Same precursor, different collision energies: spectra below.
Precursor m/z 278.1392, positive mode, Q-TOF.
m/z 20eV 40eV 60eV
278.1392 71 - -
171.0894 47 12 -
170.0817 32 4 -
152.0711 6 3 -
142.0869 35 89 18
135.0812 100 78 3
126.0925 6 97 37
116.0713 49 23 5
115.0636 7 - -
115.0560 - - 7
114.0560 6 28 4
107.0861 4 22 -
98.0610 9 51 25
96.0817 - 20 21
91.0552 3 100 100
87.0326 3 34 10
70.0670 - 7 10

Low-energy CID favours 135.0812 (C9H11O+), whereas high-energy CID favours 91.0552 (C7H7+).
Determine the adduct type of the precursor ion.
[M+H]+
Which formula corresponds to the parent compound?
C15H19NO4
Resolved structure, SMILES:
Cc1cccc(OC(C)C(=O)N2CCC(C(=O)O)C2)c1
